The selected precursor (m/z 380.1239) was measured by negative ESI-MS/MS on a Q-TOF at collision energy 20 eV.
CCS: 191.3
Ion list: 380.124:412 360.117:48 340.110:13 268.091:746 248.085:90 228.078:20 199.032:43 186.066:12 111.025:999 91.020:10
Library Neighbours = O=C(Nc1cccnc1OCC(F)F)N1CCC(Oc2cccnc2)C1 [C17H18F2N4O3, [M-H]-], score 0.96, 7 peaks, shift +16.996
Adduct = [M-H]-
Neutral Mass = 381.1300
Formula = C18H18F3N3O3
Groups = urea, benzene ring, pyridine, pyrrolidine, aryl fluoride
Smiles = O=C(Nc1cccnc1OCC(F)F)N1CCC(Oc2cccc(F)c2)C1
